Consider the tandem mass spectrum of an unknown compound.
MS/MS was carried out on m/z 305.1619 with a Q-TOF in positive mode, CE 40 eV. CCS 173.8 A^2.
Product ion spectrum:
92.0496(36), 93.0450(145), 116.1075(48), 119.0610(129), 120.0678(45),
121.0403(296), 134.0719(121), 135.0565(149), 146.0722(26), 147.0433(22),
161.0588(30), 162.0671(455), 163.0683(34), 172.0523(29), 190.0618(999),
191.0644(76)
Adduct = [M+H]+
Precursor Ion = C15H21N4O3+
Formula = C15H20N4O3
Rdbe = 8
Groups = urea; furan; pyrazole
Smiles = CC1COCCN(C(=O)Nc2cn(C)nc2-c2ccco2)C1
